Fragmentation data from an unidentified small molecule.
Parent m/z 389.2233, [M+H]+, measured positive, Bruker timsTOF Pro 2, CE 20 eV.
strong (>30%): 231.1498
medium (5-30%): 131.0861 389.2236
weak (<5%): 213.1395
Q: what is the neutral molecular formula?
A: C25H28N2O2
Q: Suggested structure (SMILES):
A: CC1(C(=O)N2CC(CCN3CCCC3=O)c3ccccc32)CCc2ccccc21
